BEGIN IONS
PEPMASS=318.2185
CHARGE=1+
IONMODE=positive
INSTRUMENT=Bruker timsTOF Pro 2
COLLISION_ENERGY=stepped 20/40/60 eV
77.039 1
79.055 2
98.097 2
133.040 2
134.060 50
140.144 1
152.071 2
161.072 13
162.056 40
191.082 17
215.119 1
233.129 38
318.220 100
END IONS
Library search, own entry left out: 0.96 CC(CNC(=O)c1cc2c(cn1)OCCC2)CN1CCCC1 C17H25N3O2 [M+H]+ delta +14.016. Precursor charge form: [M+H]+. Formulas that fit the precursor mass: C16H32NO3P (-2.4 ppm), C18H27N3O2 (+2.8 ppm), C11H24FN9O (+7.7 ppm), C15H31N3O2S (-7.8 ppm), C23H27N (-9.9 ppm); 13 CHNOPSFCl formulas within 10 ppm. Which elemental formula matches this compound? C18H27N3O2. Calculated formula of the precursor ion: C18H28N3O2+. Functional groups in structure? amide, tertiary amine, pyridine, piperidine. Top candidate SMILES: CC(CNC(=O)c1cc2c(cn1)OCCC2)CN1CCCCC1.
